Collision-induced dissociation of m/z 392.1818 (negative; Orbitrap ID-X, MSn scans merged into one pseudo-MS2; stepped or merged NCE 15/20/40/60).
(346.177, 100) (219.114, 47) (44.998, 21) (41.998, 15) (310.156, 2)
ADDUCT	[M+HCOO]-
NEUTRAL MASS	347.1845
FORMULA	C18H25N3O4
FRAGMENTS	346.177 C18H24N3O4-; 219.114 C12H15N2O2-; 41.998 CNO-
DIAGNOSTIC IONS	41.998 = cyanate
GROUPS	amide; alcohol; pyridine; piperidine
SMILES	NC(=O)C1(O)CCN(C(=O)c2ccnc(OC3CCCCC3)c2)CC1
NAME	1-[2-(cyclohexyloxy)pyridine-4-carbonyl]-4-hydroxypiperidine-4-carboxamide
